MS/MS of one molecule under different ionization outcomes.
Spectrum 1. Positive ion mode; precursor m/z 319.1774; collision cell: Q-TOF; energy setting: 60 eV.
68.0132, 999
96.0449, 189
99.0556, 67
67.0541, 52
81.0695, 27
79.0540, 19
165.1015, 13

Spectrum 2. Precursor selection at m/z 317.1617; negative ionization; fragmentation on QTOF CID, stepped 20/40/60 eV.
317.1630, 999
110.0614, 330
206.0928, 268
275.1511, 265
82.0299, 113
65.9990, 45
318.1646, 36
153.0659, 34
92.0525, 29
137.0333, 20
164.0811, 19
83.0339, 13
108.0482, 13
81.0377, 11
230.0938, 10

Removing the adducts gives 318.1701 from 319.1774 as [M+H]+, 318.1690 from 317.1617 as [M-H]-.
{"formula": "C16H22N4O3", "fragments": "from the [M-H]- precursor, 275.1511 C14H19N4O2-; 206.0928 C10H12N3O2-; 110.0614 C6H8NO-; 82.0299 C4H4NO-; 65.9990 C3NO-", "smiles": "CCc1noc(C)c1C(=O)NC1CCC(Cc2nnc(C)o2)C1"}
